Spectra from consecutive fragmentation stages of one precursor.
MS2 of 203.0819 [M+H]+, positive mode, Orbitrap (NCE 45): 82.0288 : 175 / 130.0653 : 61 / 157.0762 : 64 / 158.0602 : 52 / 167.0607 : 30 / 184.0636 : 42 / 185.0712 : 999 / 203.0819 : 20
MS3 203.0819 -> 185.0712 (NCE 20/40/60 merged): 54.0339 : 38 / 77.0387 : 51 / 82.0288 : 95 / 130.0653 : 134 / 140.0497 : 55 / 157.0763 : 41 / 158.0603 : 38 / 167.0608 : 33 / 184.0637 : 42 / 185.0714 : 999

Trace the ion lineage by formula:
C11H11N2O2+ -(H2O)-> C11H9N2O+
Which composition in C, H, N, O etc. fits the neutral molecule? C11H10N2O2
What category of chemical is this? Organoheterocyclic compounds > Diazanaphthalenes > Benzodiazines
Biosynthetic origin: Alkaloids; Anthranilic acid alkaloids; Quinazoline alkaloids
Give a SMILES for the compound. O=c1c2ccccc2nc2n1CCC2O
Compound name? Vasicinone
Occurs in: Justicia adhatoda, Peganum harmala and others
